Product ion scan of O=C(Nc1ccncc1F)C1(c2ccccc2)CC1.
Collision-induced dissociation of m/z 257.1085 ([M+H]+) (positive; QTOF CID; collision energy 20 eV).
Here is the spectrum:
114.0352 / 11;
115.0545 / 4;
117.0702 / 68;
125.0514 / 5;
145.0656 / 10;
229.1138 / 3;
257.1096 / 100
